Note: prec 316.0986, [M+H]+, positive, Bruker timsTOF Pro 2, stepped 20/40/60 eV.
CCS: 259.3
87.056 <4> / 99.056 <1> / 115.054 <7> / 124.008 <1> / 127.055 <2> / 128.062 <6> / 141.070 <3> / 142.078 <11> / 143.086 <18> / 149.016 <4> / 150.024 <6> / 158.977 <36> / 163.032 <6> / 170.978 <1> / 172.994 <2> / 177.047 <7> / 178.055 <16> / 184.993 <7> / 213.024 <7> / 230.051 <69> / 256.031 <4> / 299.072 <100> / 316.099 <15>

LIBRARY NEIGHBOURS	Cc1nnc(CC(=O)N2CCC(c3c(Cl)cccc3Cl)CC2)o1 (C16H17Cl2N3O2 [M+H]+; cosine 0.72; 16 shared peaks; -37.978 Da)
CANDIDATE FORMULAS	C10H14FN7O2S (-0.2 ppm), C11H20Cl2FN3O2 (-1.1 ppm), C12H18ClN5OS (-2.3 ppm), C14H19Cl2N3O (+2.6 ppm), C11H15FN5O3P (+5.3 ppm); 54 CHNOPSFCl formulas within 10 ppm
FORMULA	C14H19Cl2N3O
FRAGMENTS	299.072 C14H17Cl2N2O+, 230.051 C11H14Cl2N+, 178.055 C11H11Cl+, 158.977 C7H5Cl2+, 143.086 C11H11+
NEUTRAL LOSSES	H3N (ammonia) to 299.072
SMILES	NCCNC(=O)N1CCC(c2c(Cl)cccc2Cl)CC1
